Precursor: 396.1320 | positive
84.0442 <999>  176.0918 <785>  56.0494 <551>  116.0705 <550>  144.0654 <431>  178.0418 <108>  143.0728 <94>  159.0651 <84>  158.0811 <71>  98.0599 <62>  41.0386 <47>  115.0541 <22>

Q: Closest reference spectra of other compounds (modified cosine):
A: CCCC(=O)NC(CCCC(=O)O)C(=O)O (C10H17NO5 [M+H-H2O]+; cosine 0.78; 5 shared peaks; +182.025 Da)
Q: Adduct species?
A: [M+H]+
Q: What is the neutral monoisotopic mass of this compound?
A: 395.1248
Q: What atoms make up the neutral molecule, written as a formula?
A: C18H22ClN3O5
Q: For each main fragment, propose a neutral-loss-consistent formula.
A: 176.0918 C7H14NO4+; 144.0654 C6H10NO3+; 116.0705 C5H10NO2+; 84.0442 C4H6NO+; 56.0494 C3H6N+
Q: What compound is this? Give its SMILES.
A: COC(=O)CCC(NC(=O)NCCc1c[nH]c2ccc(Cl)cc12)C(=O)OC
Q: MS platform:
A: Orbitrap ID-X, MSn scans merged into one pseudo-MS2
Q: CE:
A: NCE 15/20/40/60 merged
